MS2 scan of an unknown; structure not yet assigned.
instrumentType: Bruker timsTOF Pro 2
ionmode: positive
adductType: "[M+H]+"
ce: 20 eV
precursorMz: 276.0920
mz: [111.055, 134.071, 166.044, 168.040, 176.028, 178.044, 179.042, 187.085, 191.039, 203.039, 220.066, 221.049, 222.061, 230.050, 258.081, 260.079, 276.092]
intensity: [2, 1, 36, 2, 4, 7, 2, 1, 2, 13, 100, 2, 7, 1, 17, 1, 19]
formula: C12H13N5OS
rdbe: 9
groups: nitrile, thioether
smiles: CCc1nc(CSc2nnc(C)c(C)c2C#N)no1
name: 3-{[(5-ethyl-1,2,4-oxadiazol-3-yl)methyl]sulfanyl}-5,6-dimethylpyridazine-4-carbonitrile
